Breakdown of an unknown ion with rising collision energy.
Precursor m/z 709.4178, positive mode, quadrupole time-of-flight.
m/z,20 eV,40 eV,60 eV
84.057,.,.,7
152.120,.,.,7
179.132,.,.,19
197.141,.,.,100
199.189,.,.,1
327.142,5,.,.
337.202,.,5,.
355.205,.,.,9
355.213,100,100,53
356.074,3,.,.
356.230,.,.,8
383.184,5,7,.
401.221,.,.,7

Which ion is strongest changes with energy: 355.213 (C20H27N4O2+) at the low end, 197.141 (C9H17N4O+) at the high end.
Q: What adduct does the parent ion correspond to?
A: [2M+H]+
Q: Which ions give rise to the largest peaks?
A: 355.213 C20H27N4O2+; 197.141 C9H17N4O+
Q: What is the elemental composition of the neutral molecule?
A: C20H26N4O2
Q: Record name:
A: 2-(3-cyclopropylphenyl)-1-{3-hydroxy-3-[(4-methyl-4H-1,2,4-triazol-3-yl)methyl]piperidin-1-yl}ethan-1-one
Q: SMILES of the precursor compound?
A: Cn1cnnc1CC1(O)CCCN(C(=O)Cc2cccc(C3CC3)c2)C1
